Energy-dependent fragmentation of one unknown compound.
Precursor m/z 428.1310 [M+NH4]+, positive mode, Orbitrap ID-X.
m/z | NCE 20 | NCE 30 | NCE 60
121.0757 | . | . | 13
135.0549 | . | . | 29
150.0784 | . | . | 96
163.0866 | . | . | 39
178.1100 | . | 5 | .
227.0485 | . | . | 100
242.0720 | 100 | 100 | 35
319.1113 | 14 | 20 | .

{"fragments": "319.1113 C16H19N2O3S+, 227.0485 C9H11N2O3S+, 163.0866 C9H11N2O+, 150.0784 C8H10N2O+, 135.0549 C7H7N2O+, 121.0757 C7H9N2+", "formula": "C18H22N2O5S2", "smiles": "COc1ccc(N2CCCS2(=O)=O)cc1NS(=O)(=O)c1ccc(C)cc1C"}
